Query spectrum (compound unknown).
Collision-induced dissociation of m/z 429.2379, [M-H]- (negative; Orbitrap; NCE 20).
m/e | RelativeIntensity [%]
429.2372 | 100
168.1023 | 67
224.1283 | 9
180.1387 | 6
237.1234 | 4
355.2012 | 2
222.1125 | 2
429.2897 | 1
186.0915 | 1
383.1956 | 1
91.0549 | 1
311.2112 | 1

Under [M-H]-, neutral M equals 429.2379 + 1.0073 = 430.2452 Da.
With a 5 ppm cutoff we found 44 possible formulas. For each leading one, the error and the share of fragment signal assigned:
C17H31FN8O4 -0.1 ppm, 100%
C18H35N6O4P -1.3 ppm, 100%
C19H35ClN6O3 -1.7 ppm, 98%
C22H36F2N2O2S -3.2 ppm, 99%
C24H34N2O5 -3.7 ppm, 100%
Result: C24H34N2O5 (-3.7 ppm, RDBE 9). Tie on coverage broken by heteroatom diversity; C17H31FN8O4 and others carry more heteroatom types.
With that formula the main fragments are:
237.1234 C12H17N2O3-, loss of C12H16O2
224.1283 C12H18NO3-, loss of C12H15NO2
180.1387 C11H18NO-, loss of C13H15NO4
168.1023 C9H14NO2-, loss of C15H19NO3
Fragments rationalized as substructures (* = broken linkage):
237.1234 *NC(C)C(=O)N1C(C(=O)O)CC2CCCCC21
224.1283 *C(C)C(=O)N1C(C(=O)O)CC2CCCCC21
180.1387 *C(C)C(=O)N1C(*)CC2CCCCC21
168.1023 *N1C(C(=O)O)CC2CCCCC21
Identification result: trandolapril (C24H34N2O5) with SMILES CCOC(=O)C(CCc1ccccc1)NC(C)C(=O)N1C(C(=O)O)CC2CCCCC21.
State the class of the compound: Organic acids and derivatives > Carboxylic acids and derivatives > Amino acids, peptides, and analogues
